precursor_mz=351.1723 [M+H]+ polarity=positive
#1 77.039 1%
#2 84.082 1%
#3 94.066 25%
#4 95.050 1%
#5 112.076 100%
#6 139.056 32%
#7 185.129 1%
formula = C18H23FN2O4
precursor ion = C18H24FN2O4+
smiles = COc1ccc(CC(=O)N2C(C(=O)N(C)C)CC3OCCC32)cc1F
name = (3aS,6aS)-4-[2-(3-fluoro-4-methoxyphenyl)acetyl]-N,N-dimethyl-hexahydro-2H-furo[3,2-b]pyrrole-5-carboxamide
instrument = Bruker timsTOF Pro 2
collision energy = 40 eV
ccs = 181.2
